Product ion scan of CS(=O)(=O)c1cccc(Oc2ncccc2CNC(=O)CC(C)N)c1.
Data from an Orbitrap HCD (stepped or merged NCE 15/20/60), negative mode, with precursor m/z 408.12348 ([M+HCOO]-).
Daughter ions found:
Dominant (above 30% of base peak): m/z 44.99773	171.01156 [C7H7O3S-]	255.08035
Intermediate (5-30%): m/z 155.98816	170.02762	362.11744 [C17H20N3O4S-]
Minor (below 5%): m/z 92.02628
